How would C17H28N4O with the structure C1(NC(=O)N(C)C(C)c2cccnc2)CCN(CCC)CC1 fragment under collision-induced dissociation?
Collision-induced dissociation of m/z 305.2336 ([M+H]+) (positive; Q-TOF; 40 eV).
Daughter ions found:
strong (>30%): 106.0659 126.1287 169.1343
medium (5-30%): 78.0342 84.0810 98.0972
weak (<5%): 72.0816 77.0389 79.0545 124.1135 141.1029
